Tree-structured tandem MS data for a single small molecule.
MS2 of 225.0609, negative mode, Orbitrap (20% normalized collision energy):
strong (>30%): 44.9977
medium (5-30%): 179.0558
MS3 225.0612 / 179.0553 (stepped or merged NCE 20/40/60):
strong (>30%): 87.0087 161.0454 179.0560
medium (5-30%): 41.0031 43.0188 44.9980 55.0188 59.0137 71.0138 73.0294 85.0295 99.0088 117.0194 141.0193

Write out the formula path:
C7H13O8-, minus CH2O2 gives C6H11O6-
Anyone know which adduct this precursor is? [M+HCOO]-. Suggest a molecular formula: C6H12O6. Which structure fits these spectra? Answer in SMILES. C1(O)C(O)C(O)C(O)C(O)C1O. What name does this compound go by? inositol.
